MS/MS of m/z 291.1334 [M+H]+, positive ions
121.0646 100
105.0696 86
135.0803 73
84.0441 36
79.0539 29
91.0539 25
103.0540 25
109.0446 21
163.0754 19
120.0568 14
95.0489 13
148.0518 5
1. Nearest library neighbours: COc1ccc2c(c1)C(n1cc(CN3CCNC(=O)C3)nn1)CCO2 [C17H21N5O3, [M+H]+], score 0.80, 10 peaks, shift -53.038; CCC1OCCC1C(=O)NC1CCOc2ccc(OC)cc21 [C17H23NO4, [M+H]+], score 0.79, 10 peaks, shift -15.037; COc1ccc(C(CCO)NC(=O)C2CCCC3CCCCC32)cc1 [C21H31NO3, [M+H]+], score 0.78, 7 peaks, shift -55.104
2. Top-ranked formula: C15H18N2O4
3. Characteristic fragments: 91.0539 = benzyl/tropylium
4. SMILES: COc1cccc(CCC(=O)NC2CCC(=O)NC2=O)c1
5. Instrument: Orbitrap ID-X
6. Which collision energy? NCE 60%
